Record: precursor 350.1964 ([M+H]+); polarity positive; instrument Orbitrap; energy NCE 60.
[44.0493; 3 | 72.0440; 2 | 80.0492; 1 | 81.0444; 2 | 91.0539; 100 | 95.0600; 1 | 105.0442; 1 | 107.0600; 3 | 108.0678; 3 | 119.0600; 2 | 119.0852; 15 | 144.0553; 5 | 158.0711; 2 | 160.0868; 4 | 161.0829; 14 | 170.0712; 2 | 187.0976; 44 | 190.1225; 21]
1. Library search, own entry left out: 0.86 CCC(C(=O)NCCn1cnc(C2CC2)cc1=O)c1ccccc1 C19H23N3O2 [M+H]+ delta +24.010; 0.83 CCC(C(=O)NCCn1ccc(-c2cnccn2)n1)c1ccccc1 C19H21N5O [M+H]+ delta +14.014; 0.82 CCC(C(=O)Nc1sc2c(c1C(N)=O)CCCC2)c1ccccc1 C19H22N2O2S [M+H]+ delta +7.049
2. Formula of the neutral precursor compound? C20H23N5O
3. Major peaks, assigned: 190.1225 C12H16NO+, 187.0976 C10H11N4+, 144.0553 C8H6N3+, 119.0852 C9H11+, 91.0539 C7H7+
4. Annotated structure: CCC(C(=O)NCCNc1ccc(-n2cccc2)nn1)c1ccccc1
